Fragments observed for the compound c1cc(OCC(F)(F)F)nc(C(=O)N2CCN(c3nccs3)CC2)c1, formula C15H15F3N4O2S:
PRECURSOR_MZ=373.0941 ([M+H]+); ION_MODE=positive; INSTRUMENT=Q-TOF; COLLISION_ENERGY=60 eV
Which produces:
Large (30-100%):
93.0215	176.0323 [C7H5F3NO+]
Medium (5-30%):
128.0312 [C6H4F2N+]	194.0432
Small (0-5%):
103.0297	183.0369 [C8H5F2N2O+]	203.0434 [C8H6F3N2O+]
CCS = 176.4
